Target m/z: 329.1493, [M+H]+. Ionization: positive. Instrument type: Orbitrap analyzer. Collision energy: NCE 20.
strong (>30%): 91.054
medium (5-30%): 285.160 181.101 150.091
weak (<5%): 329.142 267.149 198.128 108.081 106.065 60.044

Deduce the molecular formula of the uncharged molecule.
C18H20N2O4
Enter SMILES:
O=C(NC(CO)C(=O)NCc1ccccc1)OCc1ccccc1
